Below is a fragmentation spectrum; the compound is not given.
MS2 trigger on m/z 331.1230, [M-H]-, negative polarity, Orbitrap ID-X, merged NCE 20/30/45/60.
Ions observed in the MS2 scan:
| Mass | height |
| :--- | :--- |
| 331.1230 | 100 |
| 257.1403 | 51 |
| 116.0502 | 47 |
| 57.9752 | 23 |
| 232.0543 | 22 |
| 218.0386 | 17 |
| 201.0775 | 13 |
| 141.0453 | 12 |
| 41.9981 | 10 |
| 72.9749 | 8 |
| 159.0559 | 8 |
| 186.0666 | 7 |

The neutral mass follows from [M-H]- as 331.1230 + 1.0073 = 332.1303 Da.
Entry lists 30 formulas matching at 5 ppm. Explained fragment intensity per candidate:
C16H20N4O2S -1.3 ppm, 100%
C11H21ClN8S +1.3 ppm, 79%
C9H17FN10OS +3.4 ppm, 100%
Tie-break: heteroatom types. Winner C16H20N4O2S (-1.3 ppm, RDBE 9); runner-up C9H17FN10OS needs more element kinds.
The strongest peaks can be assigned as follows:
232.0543 C11H10N3OS-, loss of C5H9NO
218.0386 C10H8N3OS-, loss of C6H11NO
186.0666 C10H8N3O-, loss of C6H11NOS
72.9749 C2HOS-, loss of C14H18N4O
57.9752 CNS-, loss of C15H19N3O2
41.9981 CNO-, loss of C15H19N3OS; cyanate
Here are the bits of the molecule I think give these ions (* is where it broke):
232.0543 *CSc1nc(=O)c(-c2ccccc2)c(N)[nH]1
218.0386 *Sc1nc(=O)c(-c2ccccc2)c(N)[nH]1
186.0666 *c1nc(=O)c(-c2ccccc2)c(N)[nH]1
72.9749 *SCC(*)=O
Solution: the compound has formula C16H20N4O2S and SMILES CC(C)(C)NC(=O)CSc1nc(=O)c(-c2ccccc2)c(N)[nH]1.
